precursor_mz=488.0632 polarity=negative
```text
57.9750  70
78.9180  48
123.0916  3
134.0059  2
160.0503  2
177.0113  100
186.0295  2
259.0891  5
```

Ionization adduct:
[M-H]-
Top-ranked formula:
C22H24BrN3O3S
Annotate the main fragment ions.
177.0113 C8H5N2OS-; 78.9180 Br-; 57.9750 CNS-
Any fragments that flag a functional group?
78.9180 = bromide
Tentative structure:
c1(C(=O)NC(=S)Nc2ccccc2C(=O)NC2CCCCC2)ccc(OC)c(Br)c1
Instrument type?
Orbitrap ID-X
Which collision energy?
60% (normalized)
